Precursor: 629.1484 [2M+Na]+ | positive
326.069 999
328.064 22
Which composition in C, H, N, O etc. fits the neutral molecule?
C13H13N5O2S
Instrument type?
Bruker timsTOF Pro 2
Which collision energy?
40 eV
CCS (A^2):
249.7
